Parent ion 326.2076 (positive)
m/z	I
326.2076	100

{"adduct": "[M+H]+", "neutral_mass": "325.2002", "formula": "C16H27N3O4", "rdbe": "5", "smiles": "Cc1noc(C2CCCOC2C2CCN(CC(O)CO)CC2)n1", "instrument": "Orbitrap ID-X", "collision_energy": "NCE 20"}
